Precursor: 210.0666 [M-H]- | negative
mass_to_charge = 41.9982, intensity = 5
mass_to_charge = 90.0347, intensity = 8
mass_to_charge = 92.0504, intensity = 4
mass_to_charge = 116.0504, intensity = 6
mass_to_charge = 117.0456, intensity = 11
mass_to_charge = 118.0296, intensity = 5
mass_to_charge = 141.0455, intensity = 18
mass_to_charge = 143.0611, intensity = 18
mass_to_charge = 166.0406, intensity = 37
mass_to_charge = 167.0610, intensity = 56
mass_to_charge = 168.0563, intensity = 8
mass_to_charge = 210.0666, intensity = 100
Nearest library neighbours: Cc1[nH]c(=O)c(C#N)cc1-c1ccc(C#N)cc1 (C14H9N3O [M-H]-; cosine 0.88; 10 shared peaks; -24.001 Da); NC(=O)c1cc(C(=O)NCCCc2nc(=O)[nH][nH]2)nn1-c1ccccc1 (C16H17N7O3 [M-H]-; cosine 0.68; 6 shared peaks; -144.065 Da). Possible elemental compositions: C7H9F4N3 (+2.9 ppm), C12H9N3O (-3.2 ppm). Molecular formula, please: C12H9N3O. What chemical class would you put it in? Pyridines and derivatives / Bipyridines and oligopyridines. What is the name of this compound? milrinone. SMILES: c1cc(-c2cc(C#N)c(=O)[nH]c2C)ccn1. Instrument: Orbitrap ID-X, MSn scans merged into one pseudo-MS2. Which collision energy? NCE 20/40/45/60 merged.
